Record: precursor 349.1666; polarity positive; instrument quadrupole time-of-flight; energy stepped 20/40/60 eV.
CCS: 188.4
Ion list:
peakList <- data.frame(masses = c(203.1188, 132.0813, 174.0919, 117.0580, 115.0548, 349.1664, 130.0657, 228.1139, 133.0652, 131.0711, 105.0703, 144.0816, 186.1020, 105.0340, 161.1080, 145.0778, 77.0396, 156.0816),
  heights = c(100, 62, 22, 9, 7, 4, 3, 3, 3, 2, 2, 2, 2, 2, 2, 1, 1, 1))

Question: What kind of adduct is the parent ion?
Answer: [M+H]+
Question: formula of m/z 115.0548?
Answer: C9H7+
Question: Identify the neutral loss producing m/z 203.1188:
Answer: C8H6N2O
Question: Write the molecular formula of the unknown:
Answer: C20H20N4O2
Question: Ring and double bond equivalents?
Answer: 13
Question: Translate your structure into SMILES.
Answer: CC(=O)Nc1cccc2c1CCN(Cc1noc(-c3ccccc3)n1)C2
